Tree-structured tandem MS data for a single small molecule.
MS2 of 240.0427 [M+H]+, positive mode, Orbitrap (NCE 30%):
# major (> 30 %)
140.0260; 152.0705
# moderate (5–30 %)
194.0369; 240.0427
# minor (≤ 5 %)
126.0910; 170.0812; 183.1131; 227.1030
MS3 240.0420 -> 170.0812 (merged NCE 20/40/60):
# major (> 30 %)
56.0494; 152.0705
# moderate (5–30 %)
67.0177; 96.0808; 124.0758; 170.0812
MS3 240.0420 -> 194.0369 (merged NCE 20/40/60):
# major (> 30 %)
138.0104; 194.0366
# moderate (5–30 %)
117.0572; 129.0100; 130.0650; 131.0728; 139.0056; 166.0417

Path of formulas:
C11H11ClNO3+ -(CH2O2)-> C10H9ClNO+
Formula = C11H10ClNO3
Smiles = O=C(O)C1CC(=O)N(c2ccc(Cl)cc2)C1
